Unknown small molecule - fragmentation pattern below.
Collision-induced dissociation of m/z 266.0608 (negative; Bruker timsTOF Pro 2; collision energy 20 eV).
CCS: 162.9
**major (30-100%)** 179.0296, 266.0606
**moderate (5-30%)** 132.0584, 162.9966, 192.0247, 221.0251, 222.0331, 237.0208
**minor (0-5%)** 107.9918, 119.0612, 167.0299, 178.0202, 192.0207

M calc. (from [M-H]-): 266.0608 + 1.0073 = 267.0681 Da
Mass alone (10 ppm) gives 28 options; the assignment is C11H13N3O3S, error +1.2 ppm, RDBE 7.
Subformula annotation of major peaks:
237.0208 C9H7N3O3S-, loss of C2H5
222.0331 C9H8N3O2S-, loss of C2H4O
192.0247 C8H6N3OS-, loss of C3H6O2 (methyl acetate or propionic acid)
179.0296 C8H7N2OS-, loss of C3H5NO2
162.9966 C7H3N2OS-, loss of C4H9NO2
With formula C11H13N3O3S, the structure that explains the spectrum is CCONC(=O)c1sc2ncn(C)c(=O)c2c1C.
